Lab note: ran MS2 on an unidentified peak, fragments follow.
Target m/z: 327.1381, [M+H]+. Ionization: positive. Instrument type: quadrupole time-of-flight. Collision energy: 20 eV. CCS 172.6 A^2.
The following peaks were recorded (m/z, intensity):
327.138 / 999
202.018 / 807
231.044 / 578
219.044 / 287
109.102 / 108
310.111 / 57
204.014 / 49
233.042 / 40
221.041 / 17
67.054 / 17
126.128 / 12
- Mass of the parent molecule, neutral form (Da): 326.1300
- Determine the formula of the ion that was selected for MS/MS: C15H23N2O4S+
- Which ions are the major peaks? 310.111 C15H20NO4S+, 233.042 C11H9N2O2S+, 231.044 C8H11N2O4S+, 202.018 C7H8NO4S+, 109.102 C8H13+
- Elemental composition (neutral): C15H22N2O4S
- What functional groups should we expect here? amide, sulfonamide, furan
- Output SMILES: Cc1oc(C)c(S(N)(=O)=O)c1C(=O)NCCC1=CCCCC1
